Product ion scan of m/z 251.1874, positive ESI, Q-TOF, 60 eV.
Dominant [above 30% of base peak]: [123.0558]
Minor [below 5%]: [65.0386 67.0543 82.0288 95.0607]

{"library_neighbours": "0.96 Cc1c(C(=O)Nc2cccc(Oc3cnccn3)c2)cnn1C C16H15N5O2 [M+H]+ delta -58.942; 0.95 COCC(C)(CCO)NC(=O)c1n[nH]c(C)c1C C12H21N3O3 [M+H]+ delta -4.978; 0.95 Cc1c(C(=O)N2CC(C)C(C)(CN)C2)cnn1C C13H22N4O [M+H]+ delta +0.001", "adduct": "[M+H]+", "neutral_mass": "250.1794", "candidate_formulas": "C10H23FN4O2 (-1.5 ppm), C13H22N4O (+3.0 ppm), C11H27N2O2P (-3.6 ppm); 5 CHNOPSFCl formulas within 10 ppm", "formula": "C13H22N4O", "fragments": "123.0558 C6H7N2O+; 82.0288 C4H4NO+", "rdbe": "5", "smiles": "Cc1c(C(=O)N2CCCC(C)C2CN)cnn1C"}
